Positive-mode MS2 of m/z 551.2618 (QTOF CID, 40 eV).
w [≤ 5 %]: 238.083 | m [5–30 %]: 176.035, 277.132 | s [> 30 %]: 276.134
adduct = [2M+H]+
formula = C14H17N3O3
smiles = N1(C(=O)c2cccc3c2OCC(=O)N3)CCNC(C)C1
